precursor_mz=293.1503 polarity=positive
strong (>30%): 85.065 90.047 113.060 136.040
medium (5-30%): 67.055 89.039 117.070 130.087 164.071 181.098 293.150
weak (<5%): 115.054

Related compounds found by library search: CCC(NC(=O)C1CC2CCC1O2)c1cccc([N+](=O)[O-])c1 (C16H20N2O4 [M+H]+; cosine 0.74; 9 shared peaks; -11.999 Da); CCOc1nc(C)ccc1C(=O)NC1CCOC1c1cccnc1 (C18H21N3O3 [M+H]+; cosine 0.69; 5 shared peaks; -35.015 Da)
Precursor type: [M+H]+
Candidate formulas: C15H20N2O4 (+2.5 ppm), C18H19F3 (-2.9 ppm), C8H17FN8O3 (+7.7 ppm), C6H19F3N8S (+8.5 ppm); 24 CHNOPSFCl formulas within 10 ppm
Determine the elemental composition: C15H20N2O4
Going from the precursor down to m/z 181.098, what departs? C6H8O2
Annotation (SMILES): CCC(NC(=O)C1CCOCC1)c1cccc([N+](=O)[O-])c1
Instrument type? Bruker timsTOF Pro 2
Collision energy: stepped 20/40/60 eV
Collision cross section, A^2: 171.5
